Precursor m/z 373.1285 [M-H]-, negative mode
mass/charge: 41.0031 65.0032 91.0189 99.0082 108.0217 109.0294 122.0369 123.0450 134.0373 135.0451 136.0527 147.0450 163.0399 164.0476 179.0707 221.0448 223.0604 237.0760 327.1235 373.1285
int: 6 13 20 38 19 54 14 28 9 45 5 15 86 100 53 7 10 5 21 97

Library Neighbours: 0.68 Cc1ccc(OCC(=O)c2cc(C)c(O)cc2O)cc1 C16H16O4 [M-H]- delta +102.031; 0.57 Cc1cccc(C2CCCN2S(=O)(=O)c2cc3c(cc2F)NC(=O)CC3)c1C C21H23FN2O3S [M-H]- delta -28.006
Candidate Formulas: C13H25ClF2N4O2S (+0.8 ppm), C16H26F4OS2 (-0.9 ppm), C20H22O7 (-2.1 ppm); 55 CHNOPSFCl formulas within 5 ppm
Formula: C20H22O7
Neutral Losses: CH2O2 (formic acid (or H2O + CO)) to 327.1235
Np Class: Shikimates and Phenylpropanoids / Lignans / Dibenzylbutyrolactone lignans
Smiles: COc1cc(CC2COC(=O)C2(O)Cc2ccc(O)c(OC)c2)ccc1O
Reported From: Wikstroemia indica, Trachelospermum axillare, among others
Instrument: Orbitrap ID-X, MSn scans merged into one pseudo-MS2
Collision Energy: stepped or merged NCE 20/30/40/60
